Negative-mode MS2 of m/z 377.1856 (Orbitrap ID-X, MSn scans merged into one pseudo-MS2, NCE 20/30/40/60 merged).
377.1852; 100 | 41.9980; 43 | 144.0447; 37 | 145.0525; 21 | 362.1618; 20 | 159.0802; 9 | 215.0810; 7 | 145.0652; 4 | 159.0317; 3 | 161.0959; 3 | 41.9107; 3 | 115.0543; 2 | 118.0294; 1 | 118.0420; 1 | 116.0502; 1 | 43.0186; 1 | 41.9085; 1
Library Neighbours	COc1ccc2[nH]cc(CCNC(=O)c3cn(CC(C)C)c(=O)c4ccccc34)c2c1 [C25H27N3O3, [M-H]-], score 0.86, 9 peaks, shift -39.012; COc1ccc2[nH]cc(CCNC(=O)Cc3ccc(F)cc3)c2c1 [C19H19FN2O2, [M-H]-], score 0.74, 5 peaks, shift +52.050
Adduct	[M-H]-
Formula	C23H26N2O3
Smiles	COc1ccc2[nH]cc(CCNC(=O)C3(c4ccccc4)CCOCC3)c2c1
